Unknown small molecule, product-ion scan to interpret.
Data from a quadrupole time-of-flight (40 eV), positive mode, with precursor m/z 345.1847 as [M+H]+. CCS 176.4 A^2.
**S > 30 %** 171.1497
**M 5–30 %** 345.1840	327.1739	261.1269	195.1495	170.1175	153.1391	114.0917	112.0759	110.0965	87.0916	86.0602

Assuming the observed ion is [M+H]+, M is 345.1847 - 1.0073 = 344.1774 Da.
Got 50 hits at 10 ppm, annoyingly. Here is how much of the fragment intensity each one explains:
C16H28N2O4S +1.3 ppm, 100%
C10H29N6O3PS +4.3 ppm, 100%
C9H25FN8O3S +5.8 ppm, 100%
Peak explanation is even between C16H28N2O4S and C10H29N6O3PS. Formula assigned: C16H28N2O4S (+1.3 ppm, RDBE 4).
Product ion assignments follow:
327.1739 C16H27N2O3S+, loss of water (H2O)
195.1495 C11H19N2O+, loss of C5H10O3S
171.1497 C9H19N2O+, loss of C7H10O3S
153.1391 C9H17N2+, loss of C7H12O4S
87.0916 C4H11N2+, loss of C12H18O4S
Substructure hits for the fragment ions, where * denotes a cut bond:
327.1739 *C1CCCC1N1CCN(C(=O)CS(=O)(=O)C2CCCC2)CC1
195.1495 *CC(=O)N1CCN(C2CCCC2*)CC1
171.1497 *N1CCN(C2CCCC2O)CC1
153.1391 *C1CCCC1N1CCN(*)CC1
Assigned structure O=C(CS(=O)(=O)C1CCCC1)N1CCN(C2CCCC2O)CC1; molecular formula C16H28N2O4S.
